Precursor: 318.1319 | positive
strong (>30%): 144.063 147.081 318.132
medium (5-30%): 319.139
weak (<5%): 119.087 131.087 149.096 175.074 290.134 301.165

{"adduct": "[M+H]+", "neutral_mass": "317.1239", "formula": "C15H18F3NO3", "precursor_ion": "C15H19F3NO3+", "smiles": "N(CCC(O)C(F)(F)F)C(=O)C1Cc2cc(C)c(C)cc2O1", "instrument": "Bruker timsTOF Pro 2", "collision_energy": "20 eV", "ccs": "171.9"}
